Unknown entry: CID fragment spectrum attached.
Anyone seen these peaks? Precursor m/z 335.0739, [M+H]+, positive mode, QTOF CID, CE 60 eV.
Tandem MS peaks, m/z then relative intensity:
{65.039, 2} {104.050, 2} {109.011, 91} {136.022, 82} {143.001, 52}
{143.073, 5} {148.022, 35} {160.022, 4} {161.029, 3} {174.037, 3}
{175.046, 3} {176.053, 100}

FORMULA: C15H15ClN4OS
GROUPS: amide, benzene ring, pyrazole, thiazole, aryl chloride
SMILES: Cn1cc(Cl)c(C(=O)NC(C)(C)c2nc3ccccc3s2)n1
NAME: N-[2-(1,3-benzothiazol-2-yl)propan-2-yl]-4-chloro-1-methyl-1H-pyrazole-3-carboxamide
